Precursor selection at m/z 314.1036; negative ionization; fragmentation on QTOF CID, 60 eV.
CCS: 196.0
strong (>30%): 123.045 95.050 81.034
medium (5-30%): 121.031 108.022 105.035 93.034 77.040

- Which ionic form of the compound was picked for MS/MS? [M-H]-
- Monoisotopic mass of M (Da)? 315.1107
- Which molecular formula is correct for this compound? C17H17NO5
- Please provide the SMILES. Cc1ccc(C2COCCN2C(=O)c2ccc(C(=O)O)cc2)o1
